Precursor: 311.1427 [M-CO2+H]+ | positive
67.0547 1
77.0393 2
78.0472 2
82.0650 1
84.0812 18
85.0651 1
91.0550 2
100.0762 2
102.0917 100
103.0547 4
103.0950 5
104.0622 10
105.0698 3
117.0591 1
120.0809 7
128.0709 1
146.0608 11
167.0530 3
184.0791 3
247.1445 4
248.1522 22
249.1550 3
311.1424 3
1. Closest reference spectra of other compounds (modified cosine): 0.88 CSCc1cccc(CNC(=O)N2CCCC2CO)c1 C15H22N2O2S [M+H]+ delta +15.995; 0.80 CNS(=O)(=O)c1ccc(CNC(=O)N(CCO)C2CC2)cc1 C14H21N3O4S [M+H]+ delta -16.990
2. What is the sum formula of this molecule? C16H22N2O5S
3. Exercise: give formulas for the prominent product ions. 146.0608 C9H8NO+, 120.0809 C8H10N+, 104.0622 C8H8+, 102.0917 C5H12NO+, 84.0812 C5H10N+
4. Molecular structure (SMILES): O=C(O)c1cccc(OCCN2CCN(S(=O)(=O)C3CC3)CC2)c1
5. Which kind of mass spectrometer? Bruker timsTOF Pro 2
6. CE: stepped 20/40/60 eV
7. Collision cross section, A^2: 165.4
